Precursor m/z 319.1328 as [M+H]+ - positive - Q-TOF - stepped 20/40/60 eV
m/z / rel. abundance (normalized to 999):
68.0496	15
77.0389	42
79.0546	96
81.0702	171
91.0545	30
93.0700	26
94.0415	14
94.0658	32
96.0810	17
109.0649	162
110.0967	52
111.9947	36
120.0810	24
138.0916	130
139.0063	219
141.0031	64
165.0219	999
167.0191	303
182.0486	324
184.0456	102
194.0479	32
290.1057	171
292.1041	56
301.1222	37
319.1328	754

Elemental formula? C16H19ClN4O. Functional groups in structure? amide, secondary amine, pyridine, piperidine, imidazole, aryl chloride. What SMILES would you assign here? O=C(NCc1cn2cc(Cl)ccc2n1)C1CC12CCNCC2.
